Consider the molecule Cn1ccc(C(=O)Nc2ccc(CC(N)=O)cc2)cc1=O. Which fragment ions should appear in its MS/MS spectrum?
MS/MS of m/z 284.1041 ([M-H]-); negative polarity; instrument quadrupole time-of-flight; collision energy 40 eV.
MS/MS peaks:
# over 30%
80.0502 [C5H6N-] / 108.0453 [C6H6NO-]
# 5 to 30%
78.0346 [C5H4N-] / 107.0505 / 132.0458 [C8H6NO-]
# up to 5%
163.1130 / 175.0535
